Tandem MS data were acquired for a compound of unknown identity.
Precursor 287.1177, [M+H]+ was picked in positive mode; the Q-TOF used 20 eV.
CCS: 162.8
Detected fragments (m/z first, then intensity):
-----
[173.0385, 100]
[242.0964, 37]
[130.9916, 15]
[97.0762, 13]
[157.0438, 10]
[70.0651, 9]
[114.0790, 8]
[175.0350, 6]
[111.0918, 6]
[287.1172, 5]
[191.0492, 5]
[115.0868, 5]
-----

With [M+H]+ as the ion type, we get M = 287.1177 - 1.0073 = 286.1104.
Neutral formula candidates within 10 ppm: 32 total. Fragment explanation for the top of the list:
C11H15F5N2O -0.1 ppm, 92%
C19H14N2O -0.7 ppm, 85%
C11H18N4O3S +1.6 ppm, 97%
C10H20ClFN2O4 +3.0 ppm, 86%
Taking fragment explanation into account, C11H18N4O3S ranks highest (+1.6 ppm; RDBE 5).
Going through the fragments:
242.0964 C10H16N3O2S+, loss of formamide (or NH3 + CO) (CH3NO)
173.0385 C6H9N2O2S+, loss of C5H10N2O
157.0438 C6H9N2OS+, loss of C5H10N2O2
130.9916 C3H3N2O2S+, loss of C8H16N2O
114.0790 C5H10N2O+, loss of C6H9N2O2S
97.0762 C5H9N2+, loss of C6H10N2O3S
70.0651 C4H8N+, loss of C7H11N3O3S
Bond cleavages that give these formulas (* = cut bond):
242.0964 *CN(C1CC1)S(=O)(=O)c1cnn(C(C)C)c1
173.0385 *S(=O)(=O)c1cnn(C(C)C)c1
130.9916 *n1cc(S(*)(=O)=O)cn1
114.0790 *N(CC(N)=O)C1CC1
We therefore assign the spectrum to CC(C)n1cc(S(=O)(=O)N(CC(N)=O)C2CC2)cn1, a compound of formula C11H18N4O3S.
